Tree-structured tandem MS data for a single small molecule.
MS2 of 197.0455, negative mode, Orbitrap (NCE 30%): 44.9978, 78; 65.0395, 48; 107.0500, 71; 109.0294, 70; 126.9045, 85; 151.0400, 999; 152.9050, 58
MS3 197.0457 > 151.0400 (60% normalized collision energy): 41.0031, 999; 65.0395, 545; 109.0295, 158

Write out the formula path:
C9H9O5- -(CH2O2)-> C8H7O3-
adduct: [M+HCOO]-
formula: C8H8O3
class: Organooxygen compounds / Carbonyl compounds
name: 3',5'-Dihydroxyacetophenone
smiles: CC(=O)c1cc(O)cc(O)c1
